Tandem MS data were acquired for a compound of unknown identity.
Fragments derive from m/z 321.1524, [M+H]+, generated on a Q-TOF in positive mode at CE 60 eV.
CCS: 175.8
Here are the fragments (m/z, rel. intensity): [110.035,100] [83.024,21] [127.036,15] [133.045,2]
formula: C16H18F2N4O
smiles: Cn1cnc(C(=O)N2CCC(Cc3cc(F)ccc3F)CC2)n1
